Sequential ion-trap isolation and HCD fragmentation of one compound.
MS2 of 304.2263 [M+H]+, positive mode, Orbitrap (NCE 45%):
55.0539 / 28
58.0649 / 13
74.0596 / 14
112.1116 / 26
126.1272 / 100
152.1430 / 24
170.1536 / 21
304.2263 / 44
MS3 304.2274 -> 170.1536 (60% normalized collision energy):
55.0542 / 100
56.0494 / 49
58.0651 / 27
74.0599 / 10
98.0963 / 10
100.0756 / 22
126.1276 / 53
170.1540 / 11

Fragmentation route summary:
C19H30NO2+ -(C9H10O)-> C10H20NO+
Formula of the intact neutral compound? C19H29NO2
Inferred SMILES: c1ccc(OCC(O)CN2C(C)CCCC2C)c(CC=C)c1
